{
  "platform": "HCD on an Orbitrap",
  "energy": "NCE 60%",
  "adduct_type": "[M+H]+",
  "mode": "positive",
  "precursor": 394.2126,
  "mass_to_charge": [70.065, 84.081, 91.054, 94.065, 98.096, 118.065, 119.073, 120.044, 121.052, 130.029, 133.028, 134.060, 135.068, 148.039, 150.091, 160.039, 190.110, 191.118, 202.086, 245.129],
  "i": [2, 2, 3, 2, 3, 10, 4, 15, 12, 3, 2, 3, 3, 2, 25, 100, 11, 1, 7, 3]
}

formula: C23H27N3O3
smiles: COc1ccccc1N1CCN(CCCCN2C(=O)c3ccccc3C2=O)CC1
